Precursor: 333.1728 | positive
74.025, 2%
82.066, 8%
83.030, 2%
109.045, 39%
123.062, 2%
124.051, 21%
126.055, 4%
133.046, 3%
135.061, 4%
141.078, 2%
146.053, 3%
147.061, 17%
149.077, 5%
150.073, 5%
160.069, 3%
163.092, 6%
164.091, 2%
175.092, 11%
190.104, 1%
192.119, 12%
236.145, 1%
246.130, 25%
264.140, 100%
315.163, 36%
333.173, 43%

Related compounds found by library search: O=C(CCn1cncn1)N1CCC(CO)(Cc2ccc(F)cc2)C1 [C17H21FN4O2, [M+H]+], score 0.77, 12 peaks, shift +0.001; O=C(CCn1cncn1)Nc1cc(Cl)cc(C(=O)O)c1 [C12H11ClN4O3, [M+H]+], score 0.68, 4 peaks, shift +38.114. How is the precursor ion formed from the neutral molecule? [M+H]+. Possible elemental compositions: C17H21FN4O2 (+2.0 ppm), C16H25FO6 (+6.0 ppm), C12H27F2N2O4P (-6.4 ppm), C15H29N2O2PS (-9.7 ppm); 40 CHNOPSFCl formulas within 10 ppm. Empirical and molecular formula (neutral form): C17H21FN4O2. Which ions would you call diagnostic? 109.045 = fluorobenzyl. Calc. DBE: 9. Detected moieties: amide; alcohol; benzene ring; piperidine; aryl fluoride. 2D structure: O=C(CCn1cncn1)N1CCC(O)(Cc2cccc(F)c2)CC1. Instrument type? Bruker timsTOF Pro 2. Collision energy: 20/40/60 eV combined. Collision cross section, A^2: 177.9.
